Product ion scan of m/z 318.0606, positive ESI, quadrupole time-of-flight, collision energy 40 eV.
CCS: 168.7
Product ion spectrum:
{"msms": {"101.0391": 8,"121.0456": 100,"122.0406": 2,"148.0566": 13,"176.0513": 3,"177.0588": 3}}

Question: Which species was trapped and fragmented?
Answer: [M+H]+
Question: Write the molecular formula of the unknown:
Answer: C16H12FNO3S
Question: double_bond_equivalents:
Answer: 11
Question: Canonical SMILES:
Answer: O=S(=O)(Cc1coc(-c2ccc(F)cc2)n1)c1ccccc1
